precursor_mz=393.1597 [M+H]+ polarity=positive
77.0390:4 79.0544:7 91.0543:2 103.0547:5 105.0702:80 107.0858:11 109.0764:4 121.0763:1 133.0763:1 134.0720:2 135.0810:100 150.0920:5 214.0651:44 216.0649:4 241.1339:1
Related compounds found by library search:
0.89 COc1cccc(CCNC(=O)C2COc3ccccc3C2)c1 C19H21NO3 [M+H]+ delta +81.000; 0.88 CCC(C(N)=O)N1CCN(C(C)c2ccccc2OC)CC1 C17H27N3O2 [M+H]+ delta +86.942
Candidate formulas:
C18H24N4O4S (+1.5 ppm), C15H22F6N2O3 (-2.6 ppm), C10H29ClN8O2S2 (-4.9 ppm), C15H26Cl2N6O2 (+7.6 ppm), C18H29FO4S2 (+8.4 ppm); 131 CHNOPSFCl formulas within 10 ppm
Molecular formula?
C18H24N4O4S
What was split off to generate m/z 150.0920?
C9H13N3O3S
Unsaturation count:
9
Predicted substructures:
amide, methoxy, sulfonamide, benzene ring, pyrazole
Report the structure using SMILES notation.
COc1ccc(C)cc1CNC(=O)C1c2cnn(C)c2CCN1S(C)(=O)=O
MS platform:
Bruker timsTOF Pro 2
Which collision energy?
40 eV
Collision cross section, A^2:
187.6
